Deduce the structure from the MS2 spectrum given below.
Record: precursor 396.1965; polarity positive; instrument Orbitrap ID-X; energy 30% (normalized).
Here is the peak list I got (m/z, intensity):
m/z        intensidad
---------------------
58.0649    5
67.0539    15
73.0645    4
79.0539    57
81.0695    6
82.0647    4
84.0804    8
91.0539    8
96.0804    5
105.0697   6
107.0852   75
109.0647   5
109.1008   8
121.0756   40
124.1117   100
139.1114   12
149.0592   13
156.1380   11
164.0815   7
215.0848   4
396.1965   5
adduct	[M+H]+
neutral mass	395.1879
precursor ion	C19H30N3O4S+
fragments	156.1380 C9H18NO+; 149.0592 C9H9O2+; 139.1114 C9H15O+; 124.1117 C8H14N+; 121.0756 C7H9N2+; 107.0852 C8H11+; 79.0539 C6H7+; 67.0539 C5H7+
formula	C19H29N3O4S
rdbe	7
groups	methoxy; aniline nitrogen; sulfonamide; urea; benzene ring
smiles	O=C(Nc1ccc(NS(=O)(=O)CC)c(C)c1)NC1C(C)C(OC)C12CCC2
